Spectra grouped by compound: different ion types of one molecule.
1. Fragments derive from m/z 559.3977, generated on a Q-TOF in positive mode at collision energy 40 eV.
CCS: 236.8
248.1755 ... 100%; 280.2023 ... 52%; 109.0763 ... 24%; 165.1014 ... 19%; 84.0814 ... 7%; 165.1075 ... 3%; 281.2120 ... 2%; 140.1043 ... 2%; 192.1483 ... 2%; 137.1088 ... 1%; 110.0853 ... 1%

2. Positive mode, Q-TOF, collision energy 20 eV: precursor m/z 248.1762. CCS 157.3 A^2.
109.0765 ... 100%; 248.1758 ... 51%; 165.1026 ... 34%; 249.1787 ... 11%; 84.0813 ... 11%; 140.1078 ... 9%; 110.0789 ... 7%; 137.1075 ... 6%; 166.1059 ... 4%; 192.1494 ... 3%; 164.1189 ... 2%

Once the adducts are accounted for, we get 279.1952 from 559.3977 as [2M+H]+, 279.1951 from 248.1762 as [M+H-CH3OH]+.
Formula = C15H25N3O2
Fragments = from the [2M+H]+ precursor, 280.2023 C15H26N3O2+, 248.1755 C14H22N3O+, 165.1014 C9H13N2O+, 109.0763 C6H9N2+, 84.0814 C5H10N+
Smiles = COC1(CNC(=O)C(C)Cc2c(C)n[nH]c2C)CCC1
